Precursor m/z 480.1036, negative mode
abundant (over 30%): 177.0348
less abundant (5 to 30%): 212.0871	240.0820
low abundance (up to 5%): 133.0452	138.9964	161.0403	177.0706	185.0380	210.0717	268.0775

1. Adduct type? [M-H]-
2. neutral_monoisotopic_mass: 481.1108
3. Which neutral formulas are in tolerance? C24H20FN3O5S (+0.2 ppm), C14H24ClF3N5O6P (+0.8 ppm), C23H25ClFNO5S (-3.6 ppm), C13H28N3O12PS (-4.7 ppm); 186 CHNOPSFCl formulas within 5 ppm
4. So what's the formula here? C24H20FN3O5S
5. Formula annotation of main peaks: 133.0452 C9H6F-
6. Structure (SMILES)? CCOC(=O)c1sc(N2C(=O)C(=O)C(=C(O)c3ccc(C)c(F)c3)C2c2cccnc2)nc1C
7. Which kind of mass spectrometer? Orbitrap ID-X
8. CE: 45% (normalized)
